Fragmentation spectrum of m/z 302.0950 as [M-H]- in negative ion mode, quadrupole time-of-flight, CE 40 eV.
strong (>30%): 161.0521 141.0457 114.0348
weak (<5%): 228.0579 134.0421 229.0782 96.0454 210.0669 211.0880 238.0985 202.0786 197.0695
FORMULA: C15H14FN3O3
SMILES: C(=O)(O)C1CCCN1C(=O)c1ccc(-n2cccn2)c(F)c1
